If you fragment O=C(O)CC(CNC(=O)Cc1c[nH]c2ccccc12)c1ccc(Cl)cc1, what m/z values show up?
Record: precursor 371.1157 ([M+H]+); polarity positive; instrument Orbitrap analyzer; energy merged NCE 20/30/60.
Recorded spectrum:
- ion 130.0651: 1.000
- ion 144.0571: 0.029
- ion 151.0311: 0.072
- ion 158.0600: 0.110
- ion 196.0524: 0.179
- ion 197.0365: 0.028
- ion 214.0631: 0.077
- ion 371.1152: 0.032
